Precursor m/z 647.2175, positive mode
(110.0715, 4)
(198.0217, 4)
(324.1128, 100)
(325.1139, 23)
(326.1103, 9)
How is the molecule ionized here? [2M+H]+. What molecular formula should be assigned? C13H17N5O3S. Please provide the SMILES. c1cc(C(=O)NCc2nncn2CC)cc(S(=O)(=O)NC)c1. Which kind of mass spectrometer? Bruker timsTOF Pro 2. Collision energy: 40 eV. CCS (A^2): 229.8.
